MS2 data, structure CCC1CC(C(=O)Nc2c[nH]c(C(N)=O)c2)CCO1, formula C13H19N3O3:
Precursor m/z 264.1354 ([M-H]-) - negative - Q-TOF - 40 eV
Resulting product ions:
strong (>30%): 81.045 107.025 221.129
medium (5-30%): 93.046 109.067 124.053 139.076 180.103 246.126
weak (<5%): 105.033 109.063 203.120
CCS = 189.7
